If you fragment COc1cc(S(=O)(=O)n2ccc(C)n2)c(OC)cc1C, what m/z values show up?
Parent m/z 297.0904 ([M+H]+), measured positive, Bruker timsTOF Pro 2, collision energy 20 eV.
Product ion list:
strong (>30%): 123.081 [C8H11O+] 151.076 [C9H11O2+] 167.071 215.038 [C9H11O4S+]
medium (5-30%): 91.055 [C7H7+] 119.049 [C8H7O+] 121.065 [C8H9O+] 139.076 [C8H11O2+] 149.072
weak (<5%): 77.039 [C6H5+] 93.071 [C7H9+] 108.057 [C7H8O+] 297.091 [C13H17N2O4S+]
